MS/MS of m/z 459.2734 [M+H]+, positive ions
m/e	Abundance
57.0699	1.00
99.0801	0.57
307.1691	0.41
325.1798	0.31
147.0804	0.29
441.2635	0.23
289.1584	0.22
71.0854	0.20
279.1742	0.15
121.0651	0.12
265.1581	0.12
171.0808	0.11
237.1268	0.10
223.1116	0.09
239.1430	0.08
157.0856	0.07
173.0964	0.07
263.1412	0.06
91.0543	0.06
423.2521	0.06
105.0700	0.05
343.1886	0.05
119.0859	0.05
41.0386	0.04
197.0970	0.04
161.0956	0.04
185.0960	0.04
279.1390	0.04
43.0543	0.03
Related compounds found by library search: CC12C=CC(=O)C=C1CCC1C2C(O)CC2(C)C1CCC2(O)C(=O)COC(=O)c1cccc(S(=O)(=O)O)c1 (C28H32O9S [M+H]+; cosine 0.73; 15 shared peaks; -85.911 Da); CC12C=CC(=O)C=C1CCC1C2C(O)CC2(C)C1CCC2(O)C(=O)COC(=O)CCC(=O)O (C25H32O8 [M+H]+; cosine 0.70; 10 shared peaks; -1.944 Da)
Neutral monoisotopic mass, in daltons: 458.2668
From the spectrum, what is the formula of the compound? C27H38O6
Formula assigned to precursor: C27H39O6+
For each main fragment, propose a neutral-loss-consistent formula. 325.1798 C21H25O3+; 307.1691 C21H23O2+; 147.0804 C10H11O+; 99.0801 C6H11O+; 57.0699 C4H9+
Which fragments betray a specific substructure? 57.0699 = butyl cation
What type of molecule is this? Steroids and steroid derivatives / Pregnane steroids
Which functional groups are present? ester, ketone, alcohol, steroid-type tetracycle
Proposed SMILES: CC(C)(C)CC(=O)OCC(=O)C1(O)CCC2C3CCC4=CC(=O)C=CC4(C)C3C(O)CC21C
Name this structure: prednisolone tebutate
Which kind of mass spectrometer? Orbitrap ID-X
Which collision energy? merged NCE 15/20/60
